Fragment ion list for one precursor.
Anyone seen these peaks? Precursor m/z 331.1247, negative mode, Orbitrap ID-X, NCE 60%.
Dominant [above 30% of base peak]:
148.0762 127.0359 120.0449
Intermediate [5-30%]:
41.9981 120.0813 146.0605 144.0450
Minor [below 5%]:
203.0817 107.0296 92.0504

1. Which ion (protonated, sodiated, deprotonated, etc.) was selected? [M-H]-
2. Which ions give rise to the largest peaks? 148.0762 C9H10NO-, 127.0359 C7H5F2-, 120.0813 C8H10N-, 120.0449 C7H6NO-, 41.9981 CNO-
3. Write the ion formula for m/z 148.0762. C9H10NO-
4. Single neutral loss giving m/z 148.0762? C9H7F2NO
5. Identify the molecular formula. C18H18F2N2O2
6. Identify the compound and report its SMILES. O=C(NCCc1cccc(F)c1F)c1cc(=O)[nH]c2c1CCCC2
